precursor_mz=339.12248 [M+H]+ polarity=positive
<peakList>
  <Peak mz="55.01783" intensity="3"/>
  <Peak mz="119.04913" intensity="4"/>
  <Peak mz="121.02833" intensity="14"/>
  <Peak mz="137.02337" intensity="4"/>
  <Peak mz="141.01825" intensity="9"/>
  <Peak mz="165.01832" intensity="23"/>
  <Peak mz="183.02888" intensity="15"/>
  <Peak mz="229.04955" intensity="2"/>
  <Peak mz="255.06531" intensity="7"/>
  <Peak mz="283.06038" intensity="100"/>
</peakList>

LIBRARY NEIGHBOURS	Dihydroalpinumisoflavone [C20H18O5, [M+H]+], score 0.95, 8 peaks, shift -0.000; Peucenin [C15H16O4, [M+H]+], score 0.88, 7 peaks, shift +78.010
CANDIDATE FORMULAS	C10H16F2N6O5 (+0.5 ppm), C20H18O5 (-0.7 ppm), C15H27ClO2S2 (+3.3 ppm), C13H20F6OS (+3.8 ppm), C13H15F5N4O (-4.1 ppm); 41 CHNOPSFCl formulas within 5 ppm
FORMULA	C20H18O5
NP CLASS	Shikimates and Phenylpropanoids / Isoflavonoids / Isoflavones
GROUPS	phenol, benzene ring, prenyl
SMILES	C(C=C(C)C)c1c(O)cc2occ(-c3ccc(O)cc3)c(=O)c2c1O
NAME	Wighteone
INSTRUMENT	Orbitrap ID-X
COLLISION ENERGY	60% (normalized)
